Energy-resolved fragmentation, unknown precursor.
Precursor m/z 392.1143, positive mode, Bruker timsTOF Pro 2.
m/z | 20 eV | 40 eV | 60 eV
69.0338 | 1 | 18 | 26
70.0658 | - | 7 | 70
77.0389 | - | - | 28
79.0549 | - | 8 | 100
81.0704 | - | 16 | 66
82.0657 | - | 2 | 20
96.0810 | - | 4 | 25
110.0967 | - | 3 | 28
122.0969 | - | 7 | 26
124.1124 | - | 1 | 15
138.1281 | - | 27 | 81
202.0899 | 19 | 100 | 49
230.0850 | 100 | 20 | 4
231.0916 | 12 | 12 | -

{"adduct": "[M+H]+", "fragments": "231.0916 C10H17NO3S+, 230.0850 C10H16NO3S+, 202.0899 C9H16NO2S+, 138.1281 C9H16N+, 124.1124 C8H14N+, 122.0969 C8H12N+, 110.0967 C7H12N+, 96.0810 C6H10N+", "formula": "C17H20F3NO4S", "smiles": "CC(C)(Oc1ccc(C(F)(F)F)cc1)C(=O)N1CC(C2CS(=O)(=O)C2)C1"}
